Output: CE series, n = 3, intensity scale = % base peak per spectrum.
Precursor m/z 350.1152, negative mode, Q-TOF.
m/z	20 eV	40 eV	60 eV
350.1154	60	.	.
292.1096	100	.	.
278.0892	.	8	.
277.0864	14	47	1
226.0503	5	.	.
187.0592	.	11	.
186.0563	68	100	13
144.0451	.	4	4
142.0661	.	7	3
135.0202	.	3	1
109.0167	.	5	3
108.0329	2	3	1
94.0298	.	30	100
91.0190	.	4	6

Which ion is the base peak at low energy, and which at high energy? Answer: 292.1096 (C17H14N3O2-) and 94.0298 (C5H4NO-), respectively.
adduct	[M-H]-
fragments	292.1096 C17H14N3O2-, 186.0563 C11H8NO2-, 94.0298 C5H4NO-
formula	C19H17N3O4
smiles	C(Oc1cccc(Oc2ccccn2)c1)C(=O)Nc1ccc(OC)nc1
